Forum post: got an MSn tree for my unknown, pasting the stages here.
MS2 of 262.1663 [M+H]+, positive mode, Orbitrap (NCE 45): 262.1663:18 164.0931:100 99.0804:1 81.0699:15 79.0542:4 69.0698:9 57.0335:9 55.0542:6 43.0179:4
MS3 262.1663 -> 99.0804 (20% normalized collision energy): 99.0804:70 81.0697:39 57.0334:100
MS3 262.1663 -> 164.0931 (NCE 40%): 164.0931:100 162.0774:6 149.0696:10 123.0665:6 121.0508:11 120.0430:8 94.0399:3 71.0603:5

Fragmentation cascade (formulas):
C13H20N5O+ -(C7H9N5)-> C6H11O+
C13H20N5O+ -(C6H10O)-> C7H10N5+
Question: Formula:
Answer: C13H19N5O
Question: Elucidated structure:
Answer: CN(C)c1ncnc2c1ncn2CC1CCCOC1
